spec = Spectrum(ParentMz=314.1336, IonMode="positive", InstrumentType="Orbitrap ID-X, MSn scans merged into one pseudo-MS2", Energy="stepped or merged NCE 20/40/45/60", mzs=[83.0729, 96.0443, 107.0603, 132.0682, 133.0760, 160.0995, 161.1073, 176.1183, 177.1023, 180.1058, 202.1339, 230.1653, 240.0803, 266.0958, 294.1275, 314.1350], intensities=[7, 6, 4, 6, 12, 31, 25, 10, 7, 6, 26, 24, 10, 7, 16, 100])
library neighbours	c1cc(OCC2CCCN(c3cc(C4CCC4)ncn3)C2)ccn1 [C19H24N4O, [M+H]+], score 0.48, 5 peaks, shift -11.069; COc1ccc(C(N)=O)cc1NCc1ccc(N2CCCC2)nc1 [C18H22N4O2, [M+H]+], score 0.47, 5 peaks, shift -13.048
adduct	[M+H]+
candidate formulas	C12H14F3N7 (+0.1 ppm), C15H24NO2PS (-0.7 ppm), C14H20FN3O2S (+0.9 ppm), C13H22ClF2NO3 (+2.2 ppm), C11H21F2N3O3S (-2.7 ppm); 18 CHNOPSFCl formulas within 5 ppm
formula	C14H20FN3O2S
precursor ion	C14H21FN3O2S+
fragments	294.1275 C14H20N3O2S+; 240.0803 C10H14N3O2S+; 161.1073 C10H13N2+; 160.0995 C10H12N2+; 133.0760 C8H9N2+
name	2-(3-fluoropiperidin-1-yl)-4-(pyrrolidine-1-sulfonyl)pyridine
smiles	O=S(=O)(c1ccnc(N2CCCC(F)C2)c1)N1CCCC1
